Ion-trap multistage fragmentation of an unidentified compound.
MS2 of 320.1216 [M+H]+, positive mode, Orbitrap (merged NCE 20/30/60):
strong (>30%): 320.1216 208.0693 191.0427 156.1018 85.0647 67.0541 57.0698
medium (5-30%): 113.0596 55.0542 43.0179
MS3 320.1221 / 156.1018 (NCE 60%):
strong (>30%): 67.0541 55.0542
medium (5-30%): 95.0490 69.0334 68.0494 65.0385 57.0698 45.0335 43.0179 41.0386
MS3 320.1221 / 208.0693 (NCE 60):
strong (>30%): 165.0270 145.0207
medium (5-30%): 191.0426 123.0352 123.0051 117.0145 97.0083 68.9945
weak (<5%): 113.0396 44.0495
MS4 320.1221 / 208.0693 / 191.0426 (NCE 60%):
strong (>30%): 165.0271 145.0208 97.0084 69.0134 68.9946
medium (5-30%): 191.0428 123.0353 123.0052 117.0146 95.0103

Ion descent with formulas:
C13H17F3N3O3+, minus C5H3F3N2O gives C8H14NO2+
C13H17F3N3O3+, minus C6H8O2 gives C7H9F3N3O+, minus H3N gives C7H6F3N2O+
{"formula": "C13H16F3N3O3", "smiles": "O=C(NCCn1nc(C(F)(F)F)ccc1=O)C1CCOCC1"}
